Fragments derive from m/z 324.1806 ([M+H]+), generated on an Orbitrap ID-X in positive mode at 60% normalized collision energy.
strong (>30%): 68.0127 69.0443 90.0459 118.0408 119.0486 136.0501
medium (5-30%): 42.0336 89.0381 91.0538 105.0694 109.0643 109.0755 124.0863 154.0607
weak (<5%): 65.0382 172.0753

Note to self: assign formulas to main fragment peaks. 136.0501 C6H6N3O+; 119.0486 C8H7O+; 91.0538 C7H7+; 90.0459 C7H6+; 89.0381 C7H5+. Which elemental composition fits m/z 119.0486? C8H7O+. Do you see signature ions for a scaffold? 91.0538 = benzyl/tropylium. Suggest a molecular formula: C18H21N5O. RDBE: 11. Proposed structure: Cc1cc(C)n(Cc2cccc(C(=O)Nc3c(C)n[nH]c3C)c2)n1.
